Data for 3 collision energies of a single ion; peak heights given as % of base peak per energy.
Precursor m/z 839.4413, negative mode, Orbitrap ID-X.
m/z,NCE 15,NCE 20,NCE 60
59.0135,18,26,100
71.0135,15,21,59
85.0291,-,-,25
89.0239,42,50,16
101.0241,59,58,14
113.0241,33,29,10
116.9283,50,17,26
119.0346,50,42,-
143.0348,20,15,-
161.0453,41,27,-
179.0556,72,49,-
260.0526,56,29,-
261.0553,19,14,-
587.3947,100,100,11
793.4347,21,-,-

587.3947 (C35H55O7-) is most intense at low collision energy but is overtaken by 59.0135 (C2H3O2-) at high collision energy.
Which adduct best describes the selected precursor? [M+HCOO]-. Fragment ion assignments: 793.4347 C42H65O14-; 587.3947 C35H55O7-; 179.0556 C6H11O6-; 161.0453 C6H9O5-; 143.0348 C6H7O4-; 119.0346 C4H7O4-; 113.0241 C5H5O3-; 101.0241 C4H5O3-. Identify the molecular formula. C42H66O14. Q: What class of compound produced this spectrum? Terpene glycosides. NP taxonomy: Terpenoids > Triterpenoids. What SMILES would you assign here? CC1CCC2(C(=O)OC3OC(CO)C(O)C(O)C3O)CCC3(C(=O)O)C(=CCC4C5(C)CCC(OC6OC(C)C(O)C(O)C6O)C(C)(C)C5CCC43C)C2C1C. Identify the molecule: Quinovic acid 3-O-(6-deoxy-beta-D-glucopyranoside) 28-O-beta-D-glucopyranosyl ester. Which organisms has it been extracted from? Uncaria tomentosa, Tetraena coccinea, Sinoadina racemosa and 1 more.
